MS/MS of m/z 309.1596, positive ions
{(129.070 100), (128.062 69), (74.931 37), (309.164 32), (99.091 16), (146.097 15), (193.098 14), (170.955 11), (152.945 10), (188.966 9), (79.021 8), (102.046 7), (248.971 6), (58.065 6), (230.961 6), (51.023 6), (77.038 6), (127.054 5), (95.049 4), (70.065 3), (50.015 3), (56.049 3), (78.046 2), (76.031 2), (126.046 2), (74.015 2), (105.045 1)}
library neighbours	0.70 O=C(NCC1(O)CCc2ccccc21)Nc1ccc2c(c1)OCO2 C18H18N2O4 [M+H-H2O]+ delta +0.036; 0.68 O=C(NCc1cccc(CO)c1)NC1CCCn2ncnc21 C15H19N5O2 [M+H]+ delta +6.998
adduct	[M+H-H2O]+
formula	C19H22N2O3
groups	alcohol, urea, benzene ring
smiles	c1cc(OCC)ccc1NC(=O)NCC1(O)Cc2ccccc2C1
instrument	Orbitrap ID-X, MSn scans merged into one pseudo-MS2
collision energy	stepped or merged NCE 20/30/40/60
